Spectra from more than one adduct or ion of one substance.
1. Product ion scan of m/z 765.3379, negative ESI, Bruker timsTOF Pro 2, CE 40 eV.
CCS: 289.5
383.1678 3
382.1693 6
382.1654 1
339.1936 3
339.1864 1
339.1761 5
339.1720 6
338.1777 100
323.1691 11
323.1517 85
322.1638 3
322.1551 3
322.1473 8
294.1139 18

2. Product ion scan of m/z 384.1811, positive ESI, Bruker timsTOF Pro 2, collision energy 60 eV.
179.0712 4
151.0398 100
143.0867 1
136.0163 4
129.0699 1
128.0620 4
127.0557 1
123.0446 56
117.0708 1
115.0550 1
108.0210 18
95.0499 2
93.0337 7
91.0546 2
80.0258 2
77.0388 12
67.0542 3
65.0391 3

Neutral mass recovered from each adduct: 383.1726 from 765.3379 as [2M-H]-, 383.1738 from 384.1811 as [M+H]+.
Q: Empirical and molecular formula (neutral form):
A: C22H25NO5
Q: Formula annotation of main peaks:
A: from the [2M-H]- precursor, 338.1777 C21H24NO3-; 322.1473 C20H20NO3-; 294.1139 C18H16NO3-
Q: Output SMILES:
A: CCOc1ccc(C(=O)N2CCC(C(=O)O)(c3ccccc3)CC2)cc1OC
